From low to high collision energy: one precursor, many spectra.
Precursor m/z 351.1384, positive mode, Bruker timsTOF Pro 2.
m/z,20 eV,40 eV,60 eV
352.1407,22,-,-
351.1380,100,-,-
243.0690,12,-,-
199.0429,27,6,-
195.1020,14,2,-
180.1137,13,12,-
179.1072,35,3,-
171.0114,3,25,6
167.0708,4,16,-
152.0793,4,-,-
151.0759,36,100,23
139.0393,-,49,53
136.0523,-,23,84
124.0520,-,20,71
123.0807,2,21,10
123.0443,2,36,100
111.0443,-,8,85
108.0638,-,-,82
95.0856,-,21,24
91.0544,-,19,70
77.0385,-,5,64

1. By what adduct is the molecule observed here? [M+H]+
2. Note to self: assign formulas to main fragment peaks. 243.0690 C11H15O4S+, 199.0429 C9H11O3S+, 179.1072 C11H15O2+, 151.0759 C9H11O2+, 123.0807 C8H11O+, 77.0385 C6H5+
3. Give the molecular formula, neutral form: C17H22N2O4S
4. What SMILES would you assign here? CCOc1cc(S(=O)(=O)Nc2ncccc2C)c(OCC)cc1C
